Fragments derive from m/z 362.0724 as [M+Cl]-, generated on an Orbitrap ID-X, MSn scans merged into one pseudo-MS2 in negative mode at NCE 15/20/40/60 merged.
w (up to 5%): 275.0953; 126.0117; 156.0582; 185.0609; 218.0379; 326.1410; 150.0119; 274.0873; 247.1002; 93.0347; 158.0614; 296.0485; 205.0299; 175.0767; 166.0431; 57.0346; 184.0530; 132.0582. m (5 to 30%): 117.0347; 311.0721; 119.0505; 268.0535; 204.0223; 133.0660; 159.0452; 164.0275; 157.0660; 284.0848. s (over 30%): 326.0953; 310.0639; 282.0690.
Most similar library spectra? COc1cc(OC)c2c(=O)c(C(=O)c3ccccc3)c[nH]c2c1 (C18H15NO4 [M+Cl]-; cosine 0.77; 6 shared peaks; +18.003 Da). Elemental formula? C19H18ClNO2. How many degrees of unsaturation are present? 11. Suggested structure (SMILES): COc1ccc(C2CC(=O)C=C(Nc3ccc(Cl)cc3)C2)cc1.
